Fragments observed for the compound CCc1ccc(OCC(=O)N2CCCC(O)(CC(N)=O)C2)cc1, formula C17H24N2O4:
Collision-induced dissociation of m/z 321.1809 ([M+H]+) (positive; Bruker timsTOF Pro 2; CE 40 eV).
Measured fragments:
mass, Relative intensity, label
77.039, 0.10, C6H5+
79.054, 0.37, C6H7+
81.070, 0.11, C6H9+
82.065, 0.09, C5H8N+
91.054, 0.13, C7H7+
96.081, 0.74, C6H10N+
103.054, 0.13, C8H7+
105.070, 0.66, C8H9+
107.049, 0.14, C7H7O+
107.086, 0.36, C8H11+
108.082, 0.20, C7H10N+
109.089, 0.30, C7H11N+
122.061, 0.09, C7H8NO+
124.076, 0.30, C7H10NO+
135.081, 1.00, C9H11O+
136.077, 0.78, C8H10NO+
138.092, 0.31, C8H12NO+
153.103, 0.63, C8H13N2O+
165.079, 0.43, C9H11NO2+
230.154, 0.22, C15H20NO+
